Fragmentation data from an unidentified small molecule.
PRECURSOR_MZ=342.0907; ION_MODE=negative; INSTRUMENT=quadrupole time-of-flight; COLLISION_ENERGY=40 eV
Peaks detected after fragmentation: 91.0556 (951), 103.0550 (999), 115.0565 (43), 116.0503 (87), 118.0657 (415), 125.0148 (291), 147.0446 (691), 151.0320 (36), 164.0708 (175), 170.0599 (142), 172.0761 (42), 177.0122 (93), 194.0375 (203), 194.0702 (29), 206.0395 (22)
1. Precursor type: [M-H]-
2. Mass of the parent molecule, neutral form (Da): 343.0975
3. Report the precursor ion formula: C19H17ClNO3-
4. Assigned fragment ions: 147.0446 C9H7O2-, 103.0550 C8H7-, 91.0556 C7H7-
5. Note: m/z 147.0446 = C9H7O2-
6. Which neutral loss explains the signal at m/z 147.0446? C10H10ClNO
7. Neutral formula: C19H18ClNO3
8. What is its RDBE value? 11
9. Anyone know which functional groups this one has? carboxylic acid, amide, benzene ring, aryl chloride
10. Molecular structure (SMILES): O=C(O)C(Cc1ccccc1)NC(=O)C1CC1c1ccccc1Cl
